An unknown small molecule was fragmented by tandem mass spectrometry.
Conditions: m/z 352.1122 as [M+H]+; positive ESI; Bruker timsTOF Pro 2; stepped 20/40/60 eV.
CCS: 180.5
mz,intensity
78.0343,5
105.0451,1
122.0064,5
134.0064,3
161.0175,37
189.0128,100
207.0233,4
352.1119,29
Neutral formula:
C19H17N3O2S
What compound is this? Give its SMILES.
Cc1ccc2c(c1)N(C(=O)c1csc(-c3ccccn3)n1)CC(C)O2
